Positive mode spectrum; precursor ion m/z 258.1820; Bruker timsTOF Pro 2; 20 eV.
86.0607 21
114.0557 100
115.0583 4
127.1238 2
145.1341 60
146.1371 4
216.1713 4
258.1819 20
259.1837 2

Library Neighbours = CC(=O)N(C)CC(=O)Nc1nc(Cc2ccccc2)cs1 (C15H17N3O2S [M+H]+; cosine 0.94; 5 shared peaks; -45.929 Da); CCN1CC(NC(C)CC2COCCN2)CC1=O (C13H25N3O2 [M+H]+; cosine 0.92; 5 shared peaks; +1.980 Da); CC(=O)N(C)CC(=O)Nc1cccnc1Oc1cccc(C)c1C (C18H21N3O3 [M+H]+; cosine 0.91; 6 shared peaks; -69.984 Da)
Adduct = [M+H]+
Formula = C12H23N3O3
Groups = amide; alcohol; tertiary amine; piperazine
Name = N-(2-{4-[(2S)-2-hydroxypropyl]piperazin-1-yl}-2-oxoethyl)-N-methylacetamide
Smiles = CC(=O)N(C)CC(=O)N1CCN(CC(C)O)CC1
